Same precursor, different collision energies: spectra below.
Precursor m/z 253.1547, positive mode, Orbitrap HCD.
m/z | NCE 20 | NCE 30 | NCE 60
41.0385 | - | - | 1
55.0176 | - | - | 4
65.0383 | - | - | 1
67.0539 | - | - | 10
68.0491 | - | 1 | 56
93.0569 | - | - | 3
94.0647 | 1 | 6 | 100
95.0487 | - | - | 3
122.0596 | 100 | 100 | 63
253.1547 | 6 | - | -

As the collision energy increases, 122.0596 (C7H8NO+) gives way to 94.0647 (C6H8N+) as the dominant ion.
Which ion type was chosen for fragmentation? [M+H]+. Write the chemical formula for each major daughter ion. 122.0596 C7H8NO+; 94.0647 C6H8N+; 68.0491 C4H6N+; 67.0539 C5H7+. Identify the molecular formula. C13H20N2O3. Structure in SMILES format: OCC1CN(Cc2cnc(C3CC3)o2)CCC1O.
